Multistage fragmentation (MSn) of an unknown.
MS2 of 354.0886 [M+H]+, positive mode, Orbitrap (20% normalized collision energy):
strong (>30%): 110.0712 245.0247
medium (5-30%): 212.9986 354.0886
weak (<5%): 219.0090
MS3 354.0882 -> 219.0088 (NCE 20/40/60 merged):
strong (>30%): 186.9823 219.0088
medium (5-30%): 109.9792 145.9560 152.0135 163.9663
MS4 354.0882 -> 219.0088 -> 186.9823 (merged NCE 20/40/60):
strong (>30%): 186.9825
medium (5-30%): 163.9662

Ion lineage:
C15H18Cl2N5O+ -(C7H9N3)-> C8H9Cl2N2O+ -(CH4O)-> C7H5Cl2N2+
Give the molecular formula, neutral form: C15H17Cl2N5O. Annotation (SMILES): COC1CC(c2nnc3n2CCC3)N(c2ncc(Cl)cc2Cl)C1.
